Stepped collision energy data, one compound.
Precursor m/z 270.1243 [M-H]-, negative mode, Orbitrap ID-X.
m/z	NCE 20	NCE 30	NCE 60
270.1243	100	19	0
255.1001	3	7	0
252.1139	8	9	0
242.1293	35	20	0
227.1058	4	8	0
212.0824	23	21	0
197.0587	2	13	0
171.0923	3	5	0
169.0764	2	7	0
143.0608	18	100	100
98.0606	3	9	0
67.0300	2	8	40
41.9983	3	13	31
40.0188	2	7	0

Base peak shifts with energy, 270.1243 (C15H16N3O2-) first, then 143.0608 (C9H7N2-) at the top of the ramp.
formula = C15H17N3O2
smiles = CC(NC(=O)C1(O)CC1)c1ccc(-n2ccnc2)cc1
